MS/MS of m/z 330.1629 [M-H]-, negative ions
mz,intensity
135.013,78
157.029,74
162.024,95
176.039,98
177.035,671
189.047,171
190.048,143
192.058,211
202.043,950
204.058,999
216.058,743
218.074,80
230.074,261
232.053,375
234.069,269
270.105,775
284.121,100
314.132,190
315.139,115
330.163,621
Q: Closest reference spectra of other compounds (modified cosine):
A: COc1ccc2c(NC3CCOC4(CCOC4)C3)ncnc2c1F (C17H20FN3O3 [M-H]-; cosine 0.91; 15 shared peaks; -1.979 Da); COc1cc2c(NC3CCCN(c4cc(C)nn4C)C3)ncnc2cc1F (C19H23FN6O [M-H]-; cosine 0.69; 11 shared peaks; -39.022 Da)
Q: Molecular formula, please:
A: C18H22FN3O2
Q: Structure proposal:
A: COc1ccc2c(NC3CCOC4(CCCC4)C3)ncnc2c1F
Q: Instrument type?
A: Bruker timsTOF Pro 2
Q: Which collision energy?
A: 40 eV
Q: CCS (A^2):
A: 183.6
